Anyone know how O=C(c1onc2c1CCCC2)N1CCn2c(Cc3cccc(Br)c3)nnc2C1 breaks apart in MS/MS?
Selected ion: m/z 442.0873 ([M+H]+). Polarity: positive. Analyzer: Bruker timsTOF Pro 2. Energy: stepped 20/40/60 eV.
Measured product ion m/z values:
mz: 122.0609; 124.0765; 143.0739; 150.0556; 165.1029; 168.9654; 193.0979; 195.9765; 249.9982; 264.0142; 265.0205; 291.0247; 293.0397; 414.0933; 442.0885
relative abundance: 2.5; 2.1; 2.3; 9.3; 6.7; 14.9; 6.9; 5.5; 12.7; 5.8; 6.0; 10.1; 5.5; 6.1; 100.0
ann: C7H8NO+; C7H10NO+; -; C8H8NO2+; C9H13N2O+; C7H6Br+; C10H13N2O2+; -; C10H9BrN3+; C11H11BrN3+; -; C12H12BrN4+; C12H14BrN4+; C19H21BrN5O+; C20H21BrN5O2+
Ion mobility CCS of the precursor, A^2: 204.8
